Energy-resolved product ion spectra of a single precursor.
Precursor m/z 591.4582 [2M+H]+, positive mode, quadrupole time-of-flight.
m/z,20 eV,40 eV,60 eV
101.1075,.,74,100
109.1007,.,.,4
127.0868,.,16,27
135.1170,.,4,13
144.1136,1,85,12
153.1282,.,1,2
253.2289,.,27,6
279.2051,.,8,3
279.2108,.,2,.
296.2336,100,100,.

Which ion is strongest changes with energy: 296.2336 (C16H30N3O2+) at the low end, 101.1075 (C5H13N2+) at the high end.
Q: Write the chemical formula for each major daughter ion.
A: 296.2336 C16H30N3O2+; 253.2289 C15H29N2O+; 144.1136 C6H14N3O+; 135.1170 C10H15+; 127.0868 C6H11N2O+; 101.1075 C5H13N2+
Q: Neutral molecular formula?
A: C16H29N3O2
Q: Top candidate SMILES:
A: CC(CC(=O)N1CCCN(C(N)=O)CC1)C1CCCCC1
